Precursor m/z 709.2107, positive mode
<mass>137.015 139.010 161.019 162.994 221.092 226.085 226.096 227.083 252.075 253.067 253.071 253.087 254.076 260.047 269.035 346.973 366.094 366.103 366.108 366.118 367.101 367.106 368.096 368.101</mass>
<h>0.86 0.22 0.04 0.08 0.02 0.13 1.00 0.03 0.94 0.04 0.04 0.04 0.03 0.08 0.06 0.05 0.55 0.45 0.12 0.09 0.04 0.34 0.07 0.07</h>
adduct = [2M+Na]+
formula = C16H17N5O2S
smiles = COc1cccc(-c2cc(NC(=O)NCc3nccs3)n(C)n2)c1
instrument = Bruker timsTOF Pro 2
collision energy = 60 eV
ccs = 240.6
